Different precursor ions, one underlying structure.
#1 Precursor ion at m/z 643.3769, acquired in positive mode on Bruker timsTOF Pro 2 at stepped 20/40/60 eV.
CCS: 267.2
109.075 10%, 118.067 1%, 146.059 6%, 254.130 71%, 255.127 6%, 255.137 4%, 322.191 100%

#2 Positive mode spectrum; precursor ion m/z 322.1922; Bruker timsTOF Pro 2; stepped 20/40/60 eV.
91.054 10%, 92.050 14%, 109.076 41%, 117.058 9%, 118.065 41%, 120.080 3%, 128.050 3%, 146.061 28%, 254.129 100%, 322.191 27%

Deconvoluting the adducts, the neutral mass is 321.1848 from 643.3769 as [2M+H]+, 321.1849 from 322.1922 as [M+H]+.
Write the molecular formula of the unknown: C20H23N3O. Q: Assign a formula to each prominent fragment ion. from the [2M+H]+ precursor, 322.191 C20H24N3O+; 254.130 C15H16N3O+; 146.059 C9H8NO+; 109.075 C6H9N2+. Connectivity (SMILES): O=C(Nc1cccc(NC2CCCC2)c1)C1CC1c1cccnc1. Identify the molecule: N-[3-(cyclopentylamino)phenyl]-2-(pyridin-3-yl)cyclopropane-1-carboxamide.
